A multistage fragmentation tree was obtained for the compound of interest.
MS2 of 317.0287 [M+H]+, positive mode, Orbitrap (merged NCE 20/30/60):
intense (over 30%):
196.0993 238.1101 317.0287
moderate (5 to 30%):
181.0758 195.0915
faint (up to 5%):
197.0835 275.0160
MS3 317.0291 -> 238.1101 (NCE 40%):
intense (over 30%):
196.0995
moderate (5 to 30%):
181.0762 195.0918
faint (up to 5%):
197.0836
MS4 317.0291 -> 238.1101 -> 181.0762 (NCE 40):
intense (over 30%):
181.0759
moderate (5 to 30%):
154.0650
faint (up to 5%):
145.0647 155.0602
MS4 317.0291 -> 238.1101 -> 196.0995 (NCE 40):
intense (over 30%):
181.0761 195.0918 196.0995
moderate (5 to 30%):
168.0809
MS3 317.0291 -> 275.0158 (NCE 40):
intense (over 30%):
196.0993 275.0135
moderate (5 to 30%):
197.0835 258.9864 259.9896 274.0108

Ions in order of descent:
C15H14BrN2O+ -(Br)-> C15H14N2O+ -(C2H2O)-> C13H12N2+
C15H14BrN2O+ -(C2H2O)-> C13H12BrN2+
1. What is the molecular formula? C15H13BrN2O
2. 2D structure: CC(=O)Nc1ccc2c(c1)c1cc(Br)ccc1n2C
